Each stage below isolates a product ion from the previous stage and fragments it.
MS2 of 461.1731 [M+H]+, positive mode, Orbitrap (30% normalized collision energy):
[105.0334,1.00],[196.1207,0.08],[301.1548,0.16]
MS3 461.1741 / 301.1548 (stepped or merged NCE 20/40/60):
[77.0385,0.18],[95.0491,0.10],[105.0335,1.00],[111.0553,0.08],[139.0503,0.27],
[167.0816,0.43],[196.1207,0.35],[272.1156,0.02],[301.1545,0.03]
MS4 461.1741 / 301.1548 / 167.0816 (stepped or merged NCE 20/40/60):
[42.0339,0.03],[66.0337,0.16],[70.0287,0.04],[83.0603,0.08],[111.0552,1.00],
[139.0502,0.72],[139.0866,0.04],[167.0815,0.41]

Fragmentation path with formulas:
C23H29N2O6S+, minus C6H8O3S gives C17H21N2O3+
- Best-fit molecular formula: C23H28N2O6S
- Tentative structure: CCOc1cc(NC(=O)c2ccccc2)c(OCC)cc1NC(=O)CC1CCS(=O)(=O)C1
